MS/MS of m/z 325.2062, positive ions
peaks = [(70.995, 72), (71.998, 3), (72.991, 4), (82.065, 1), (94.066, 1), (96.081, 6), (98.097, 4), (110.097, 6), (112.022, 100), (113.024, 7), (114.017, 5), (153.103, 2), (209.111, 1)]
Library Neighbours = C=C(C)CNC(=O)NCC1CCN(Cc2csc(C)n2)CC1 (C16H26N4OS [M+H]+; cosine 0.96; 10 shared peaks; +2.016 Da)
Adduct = [M+H]+
Candidate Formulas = C16H28N4OS (+1.7 ppm), C21H25FN2 (-3.9 ppm), C13H26F2N4O3 (+5.0 ppm), C18H26F2N2O (-7.4 ppm); 21 CHNOPSFCl formulas within 10 ppm
Formula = C16H28N4OS
Precursor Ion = C16H29N4OS+
Smiles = Cc1nc(CN2CCC(CNC(=O)NC(C)(C)C)CC2)cs1
Instrument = Bruker timsTOF Pro 2
Collision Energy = 60 eV
Ccs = 178.5
